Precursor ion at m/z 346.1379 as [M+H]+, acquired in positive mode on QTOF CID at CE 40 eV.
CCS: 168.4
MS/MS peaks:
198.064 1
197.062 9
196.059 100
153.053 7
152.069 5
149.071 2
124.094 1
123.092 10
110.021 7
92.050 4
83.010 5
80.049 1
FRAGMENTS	196.059 C7H9F3NO2+, 123.092 C7H11N2+, 110.021 C3H3F3N+
FORMULA	C15H18F3N3O3
RDBE	7
SMILES	C1(C(=O)N(C)Cc2ccccn2)CCCN1C(=O)OCC(F)(F)F
NAME	2,2,2-trifluoroethyl 2-{methyl[(pyridin-2-yl)methyl]carbamoyl}pyrrolidine-1-carboxylate
